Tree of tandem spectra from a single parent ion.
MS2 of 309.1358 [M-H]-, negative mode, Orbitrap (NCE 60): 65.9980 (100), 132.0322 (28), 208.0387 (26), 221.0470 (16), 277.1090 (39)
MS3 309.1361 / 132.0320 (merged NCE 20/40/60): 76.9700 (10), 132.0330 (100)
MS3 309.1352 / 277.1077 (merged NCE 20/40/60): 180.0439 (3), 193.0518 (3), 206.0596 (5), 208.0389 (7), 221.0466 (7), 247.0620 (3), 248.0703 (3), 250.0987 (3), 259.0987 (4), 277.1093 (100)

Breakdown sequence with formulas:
C17H17N4O2-, minus CH4O gives C16H13N4O-
Formula	C17H18N4O2
Smiles	COC(=O)C(C#N)c1nc2ccccc2nc1N1CCCCC1
